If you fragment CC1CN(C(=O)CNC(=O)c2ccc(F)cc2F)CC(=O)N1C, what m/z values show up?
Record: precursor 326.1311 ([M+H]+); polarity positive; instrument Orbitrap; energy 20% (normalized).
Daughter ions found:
[101.107,5] <C5H13N2+>
[129.102,100] <C6H13N2O+>
[141.015,15] <C7H3F2O+>
[170.041,23] <C8H6F2NO+>
[198.036,22] <C9H6F2NO2+>
